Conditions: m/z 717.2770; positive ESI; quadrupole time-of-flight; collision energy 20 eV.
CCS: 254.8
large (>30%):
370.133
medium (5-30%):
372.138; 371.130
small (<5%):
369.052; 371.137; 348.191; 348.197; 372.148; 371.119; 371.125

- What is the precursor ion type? [2M+Na]+
- What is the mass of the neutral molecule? 347.1445
- Neutral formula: C18H19F2N3O2
